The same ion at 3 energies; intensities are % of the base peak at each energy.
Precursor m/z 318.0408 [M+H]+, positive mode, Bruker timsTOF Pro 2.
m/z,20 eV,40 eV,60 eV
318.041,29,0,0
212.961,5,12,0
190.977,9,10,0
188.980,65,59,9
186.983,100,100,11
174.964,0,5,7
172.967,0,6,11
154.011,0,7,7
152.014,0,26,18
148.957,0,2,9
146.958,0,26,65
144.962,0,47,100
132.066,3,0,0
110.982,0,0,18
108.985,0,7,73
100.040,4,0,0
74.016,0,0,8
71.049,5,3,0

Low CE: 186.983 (C7H5Cl2N2+) most intense. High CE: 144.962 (C6H3Cl2+) most intense.
Write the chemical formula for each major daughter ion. 212.961 C8H3Cl2N2O+; 186.983 C7H5Cl2N2+; 144.962 C6H3Cl2+; 108.985 C6H2Cl+. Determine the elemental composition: C12H13Cl2N3O3. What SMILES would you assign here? COCC(O)CNc1nc(-c2cc(Cl)cc(Cl)c2)no1.
